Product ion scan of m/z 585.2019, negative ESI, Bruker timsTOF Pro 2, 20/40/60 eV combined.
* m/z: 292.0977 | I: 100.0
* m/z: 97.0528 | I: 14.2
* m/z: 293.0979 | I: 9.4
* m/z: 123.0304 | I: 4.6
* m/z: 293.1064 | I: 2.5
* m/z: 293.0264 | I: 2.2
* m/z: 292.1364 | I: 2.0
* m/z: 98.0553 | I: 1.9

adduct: [2M-H]-
neutral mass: 293.1043
formula: C13H16ClN5O
precursor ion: C26H31Cl2N10O2-
fragments: 292.0977 C13H15ClN5O-, 123.0304 C4H3N4O-, 97.0528 C3H5N4-
name: 2-(4-chlorophenyl)-2-(dimethylamino)-N-[(4H-1,2,4-triazol-3-yl)methyl]acetamide
smiles: CN(C)C(C(=O)NCc1nnc[nH]1)c1ccc(Cl)cc1
